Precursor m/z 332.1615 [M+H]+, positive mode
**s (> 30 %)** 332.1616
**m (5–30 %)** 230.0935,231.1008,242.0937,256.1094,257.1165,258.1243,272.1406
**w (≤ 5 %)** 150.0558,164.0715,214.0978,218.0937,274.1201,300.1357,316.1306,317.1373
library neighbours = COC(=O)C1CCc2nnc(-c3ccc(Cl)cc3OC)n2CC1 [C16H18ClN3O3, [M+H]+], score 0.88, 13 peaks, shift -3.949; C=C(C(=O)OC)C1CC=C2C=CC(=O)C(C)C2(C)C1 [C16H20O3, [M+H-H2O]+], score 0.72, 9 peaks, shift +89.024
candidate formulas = C14H28ClF2NOS (-1.8 ppm), C15H26FN3S2 (-3.0 ppm), C17H21N3O4 (+3.1 ppm), C11H26ClN3O6 (+9.7 ppm); 44 CHNOPSFCl formulas within 10 ppm
formula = C17H21N3O4
smiles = COC(=O)C1CCc2nnc(-c3ccc(OC)cc3OC)n2CC1
instrument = Bruker timsTOF Pro 2
collision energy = 20/40/60 eV combined
ccs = 178.8
